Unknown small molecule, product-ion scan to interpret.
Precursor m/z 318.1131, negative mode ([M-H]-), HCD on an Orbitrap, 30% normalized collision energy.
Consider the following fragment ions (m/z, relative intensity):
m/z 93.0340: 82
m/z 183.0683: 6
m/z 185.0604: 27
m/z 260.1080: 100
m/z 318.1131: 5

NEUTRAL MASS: 319.1208
FORMULA: C20H17NO3
GROUPS: amide, benzene ring
SMILES: O=C(COc1ccccc1)Nc1ccc(Oc2ccccc2)cc1
